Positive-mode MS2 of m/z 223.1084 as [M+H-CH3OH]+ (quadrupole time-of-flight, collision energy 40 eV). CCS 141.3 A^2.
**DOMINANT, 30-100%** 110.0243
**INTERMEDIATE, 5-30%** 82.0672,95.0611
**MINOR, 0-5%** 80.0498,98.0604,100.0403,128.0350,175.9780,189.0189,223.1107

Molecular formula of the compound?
C12H18N2O4
Putative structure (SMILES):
COCC1CC(OC)CN1C(=O)c1cc(C)on1
